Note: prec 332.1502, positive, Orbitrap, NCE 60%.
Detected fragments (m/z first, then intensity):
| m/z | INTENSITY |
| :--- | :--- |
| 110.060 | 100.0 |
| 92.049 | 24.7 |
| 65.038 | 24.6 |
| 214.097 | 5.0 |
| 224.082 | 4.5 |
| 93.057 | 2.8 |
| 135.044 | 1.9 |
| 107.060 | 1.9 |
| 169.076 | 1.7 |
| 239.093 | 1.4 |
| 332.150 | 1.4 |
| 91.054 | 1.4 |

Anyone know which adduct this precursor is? [M+H]+. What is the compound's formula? C19H17N5O. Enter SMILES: Cc1cc(C)ccc1-n1ncc2c(=O)n(Cc3ccccn3)cnc21.
